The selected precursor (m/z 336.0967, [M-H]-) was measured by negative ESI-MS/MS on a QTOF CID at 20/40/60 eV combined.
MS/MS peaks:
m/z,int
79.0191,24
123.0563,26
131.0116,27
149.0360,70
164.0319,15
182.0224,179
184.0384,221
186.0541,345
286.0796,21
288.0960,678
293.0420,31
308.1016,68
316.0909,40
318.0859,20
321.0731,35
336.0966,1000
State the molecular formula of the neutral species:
C16H14F3N3O2
Suggested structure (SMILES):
Fc1cc2c(c(F)c1F)CCCN2C(=O)c1c(C)c(C)n[nH]c1=O
